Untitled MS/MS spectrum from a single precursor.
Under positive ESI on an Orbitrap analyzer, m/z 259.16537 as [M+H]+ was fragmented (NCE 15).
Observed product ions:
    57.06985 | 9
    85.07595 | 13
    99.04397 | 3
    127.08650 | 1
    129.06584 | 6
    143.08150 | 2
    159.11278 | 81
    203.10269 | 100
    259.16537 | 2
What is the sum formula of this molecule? C12H22N2O4
Key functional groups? ester; methoxy; secondary amine; carbamate; piperazine
Q: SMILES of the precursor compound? COC(=O)CC1CN(C(=O)OC(C)(C)C)CCN1
